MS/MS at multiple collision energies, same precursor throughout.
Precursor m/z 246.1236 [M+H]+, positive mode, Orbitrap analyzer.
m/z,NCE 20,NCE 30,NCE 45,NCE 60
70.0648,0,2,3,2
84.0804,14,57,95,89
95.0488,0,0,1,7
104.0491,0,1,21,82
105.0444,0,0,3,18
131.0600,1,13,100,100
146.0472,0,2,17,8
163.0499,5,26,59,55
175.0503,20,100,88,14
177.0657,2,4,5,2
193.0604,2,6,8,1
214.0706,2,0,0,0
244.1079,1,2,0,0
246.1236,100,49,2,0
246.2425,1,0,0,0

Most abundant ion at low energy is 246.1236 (C13H16N3O2+); at high energy it is 131.0600 (C8H7N2+).
Q: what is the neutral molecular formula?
C13H15N3O2
Write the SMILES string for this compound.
O=C(O)c1cccn2cc(CN3CCCC3)nc12
Identity:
2-(pyrrolidin-1-ylmethyl)imidazo[1,2-a]pyridine-8-carboxylic acid
